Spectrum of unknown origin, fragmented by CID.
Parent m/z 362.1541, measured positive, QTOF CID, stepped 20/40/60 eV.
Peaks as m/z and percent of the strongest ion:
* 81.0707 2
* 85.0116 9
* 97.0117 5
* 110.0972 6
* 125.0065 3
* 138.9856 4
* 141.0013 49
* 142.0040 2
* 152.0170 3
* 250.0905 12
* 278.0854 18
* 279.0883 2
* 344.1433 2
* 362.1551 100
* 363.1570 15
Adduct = [M+H]+
Neutral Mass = 361.1460
Precursor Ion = C18H24N3O3S+
Fragments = 250.0905 C13H16NO2S+; 141.0013 C6H5O2S+; 138.9856 C6H3O2S+; 125.0065 C6H5OS+; 110.0972 C7H12N+; 97.0117 C5H5S+; 85.0116 C4H5S+
Formula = C18H23N3O3S
Rdbe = 9
Groups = carboxylic acid; tertiary amine; pyrrolidine; thiophene
Smiles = CC(C)c1noc(C23CCCC2CN(Cc2ccsc2C(=O)O)C3)n1
